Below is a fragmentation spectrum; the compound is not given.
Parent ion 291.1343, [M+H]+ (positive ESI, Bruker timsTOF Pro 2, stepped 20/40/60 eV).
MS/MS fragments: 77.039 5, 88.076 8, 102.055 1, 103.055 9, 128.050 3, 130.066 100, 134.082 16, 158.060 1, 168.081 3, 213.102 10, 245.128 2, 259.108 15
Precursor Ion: C15H19N2O4+
Formula: C15H18N2O4
Smiles: COCCC(NC(=O)Cc1c[nH]c2ccccc12)C(=O)O
